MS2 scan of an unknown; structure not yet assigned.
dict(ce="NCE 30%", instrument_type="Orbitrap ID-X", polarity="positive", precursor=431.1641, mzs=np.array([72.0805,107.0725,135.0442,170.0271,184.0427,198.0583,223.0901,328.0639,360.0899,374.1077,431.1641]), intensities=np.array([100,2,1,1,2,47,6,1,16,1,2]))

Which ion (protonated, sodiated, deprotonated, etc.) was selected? [M+H]+. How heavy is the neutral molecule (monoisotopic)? 430.1562. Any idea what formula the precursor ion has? C22H27N2O5S+. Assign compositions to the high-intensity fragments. 360.0899 C18H18NO5S+, 223.0901 C11H15N2OS+, 198.0583 C9H12NO2S+, 72.0805 C4H10N+. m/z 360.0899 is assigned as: C18H18NO5S+. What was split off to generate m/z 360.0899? C4H9N. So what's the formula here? C22H26N2O5S. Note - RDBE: 11. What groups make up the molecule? ester; amide; tertiary amine; benzene ring; thiophene. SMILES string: CCOC(=O)c1c(NC(=O)Cc2ccc3c(c2)OCO3)sc2c1CCN(C(C)C)C2.
